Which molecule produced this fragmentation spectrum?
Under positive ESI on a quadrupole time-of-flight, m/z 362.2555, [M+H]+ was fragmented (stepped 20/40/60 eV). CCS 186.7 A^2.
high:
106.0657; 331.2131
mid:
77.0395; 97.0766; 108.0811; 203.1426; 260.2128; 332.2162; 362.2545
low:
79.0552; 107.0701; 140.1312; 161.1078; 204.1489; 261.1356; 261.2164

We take [M+H]+, so the intact neutral weighs 362.2555 - 1.0073 = 361.2482 Da.
Candidate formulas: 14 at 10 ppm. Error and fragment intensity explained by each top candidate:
C19H31N5O2 +1.2 ppm, 94%
C16H32FN5O3 -1.9 ppm, 55%
C17H30F3N5 +8.0 ppm, 83%
C19H36FNO2S +8.7 ppm, 55%
C24H31N3 -9.9 ppm, 55%
C19H31N5O2 (+1.2 ppm, RDBE 7) gives the best fit to the product ions.
Fragment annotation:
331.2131 C18H27N4O2+, loss of methylamine (CH5N)
260.2128 C16H26N3+, loss of C3H6N2O2
108.0811 C7H10N+, loss of C12H22N4O2
106.0657 C7H8N+, loss of C12H24N4O2
79.0552 C6H7+, loss of C13H25N5O2
77.0395 C6H5+, loss of C13H27N5O2
Substructure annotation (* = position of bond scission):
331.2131 *C(=O)NC(=O)CN1CCN(Cc2ccc(C)nc2)CC1C(C)CC
260.2128 *CN1CCN(Cc2ccc(C)nc2)CC1C(C)CC
108.0811 *Cc1ccc(C)nc1
106.0657 *Cc1ccc(C)nc1
Result: 1-{2-[2-(butan-2-yl)-4-[(6-methylpyridin-3-yl)methyl]piperazin-1-yl]acetyl}-3-methylurea | C19H31N5O2 | CCC(C)C1CN(Cc2ccc(C)nc2)CCN1CC(=O)NC(=O)NC
